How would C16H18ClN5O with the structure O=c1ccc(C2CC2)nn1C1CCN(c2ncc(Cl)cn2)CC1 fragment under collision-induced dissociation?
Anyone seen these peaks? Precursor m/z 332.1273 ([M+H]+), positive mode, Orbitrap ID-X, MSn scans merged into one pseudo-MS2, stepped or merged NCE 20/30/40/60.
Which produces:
[85.9790, 14%]
[107.0477, 6%]
[115.0056, 11%]
[131.0005, 24%]
[137.0708, 13%]
[142.0165, 81%]
[148.0869, 7%]
[168.0323, 38%]
[179.1292, 4%]
[196.0634, 100%]
[332.1283, 37%]
